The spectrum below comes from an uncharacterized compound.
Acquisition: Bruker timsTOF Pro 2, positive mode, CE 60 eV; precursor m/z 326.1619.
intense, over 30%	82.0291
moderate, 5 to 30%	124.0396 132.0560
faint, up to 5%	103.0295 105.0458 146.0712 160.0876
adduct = [M+H]+
formula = C17H19N5O2
groups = amide; aniline nitrogen; nitrile; pyridine
smiles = Cc1noc(C)c1C(=O)N1CCCN(c2ncccc2C#N)CC1
